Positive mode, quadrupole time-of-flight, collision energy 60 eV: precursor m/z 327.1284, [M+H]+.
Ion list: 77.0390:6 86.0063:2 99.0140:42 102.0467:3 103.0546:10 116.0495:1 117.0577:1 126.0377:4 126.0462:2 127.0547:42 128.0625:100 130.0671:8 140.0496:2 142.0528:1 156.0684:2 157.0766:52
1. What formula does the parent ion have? C17H19N4OS+
2. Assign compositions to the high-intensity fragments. 157.0766 C10H9N2+, 126.0377 C6H8NS+, 99.0140 C4H5NS+, 77.0390 C6H5+
3. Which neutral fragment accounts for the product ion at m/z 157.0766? C7H10N2OS
4. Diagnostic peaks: 77.0390 = phenyl
5. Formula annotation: C17H18N4OS
6. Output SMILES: CCCc1ncc(C(=O)NCc2ccc(-c3ccn[nH]3)cc2)s1
